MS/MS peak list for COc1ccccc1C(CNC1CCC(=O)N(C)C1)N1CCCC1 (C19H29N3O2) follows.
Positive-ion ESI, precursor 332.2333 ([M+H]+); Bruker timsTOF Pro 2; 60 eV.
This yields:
Abundant, >30% | 72.0807; 77.0380; 79.0541; 84.0808; 91.0542; 103.0541; 105.0700; 112.0764; 135.0805
Less abundant, 5-30% | 70.0654; 108.0574; 117.0588; 118.0634; 119.0485; 120.0567; 121.0650; 149.0855; 164.1081; 172.1129
